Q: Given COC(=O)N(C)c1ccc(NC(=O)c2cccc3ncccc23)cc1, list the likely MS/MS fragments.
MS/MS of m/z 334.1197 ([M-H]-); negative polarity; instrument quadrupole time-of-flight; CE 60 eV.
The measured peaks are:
104.0403; 6%
128.0510; 100%
159.0193; 9%
274.1010; 4%
275.1053; 4%
288.0786; 7%
Collision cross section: 188.4
